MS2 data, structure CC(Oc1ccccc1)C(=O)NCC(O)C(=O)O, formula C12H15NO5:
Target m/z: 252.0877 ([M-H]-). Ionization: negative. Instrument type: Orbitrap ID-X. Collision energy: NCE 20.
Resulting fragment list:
44.998 = 0.04 [CHO2-]
89.024 = 0.04 [C3H5O3-]
92.050 = 0.04
93.034 = 0.09 [C6H5O-]
104.035 = 0.08 [C3H6NO3-]
112.040 = 0.02 [C5H6NO2-]
130.050 = 0.02 [C5H8NO3-]
134.061 = 0.02 [C8H8NO-]
158.045 = 0.04 [C6H8NO4-]
162.055 = 0.02 [C9H8NO2-]
164.071 = 0.09 [C9H10NO2-]
180.066 = 0.06
206.082 = 0.02 [C11H12NO3-]
252.087 = 1.00 [C12H14NO5-]
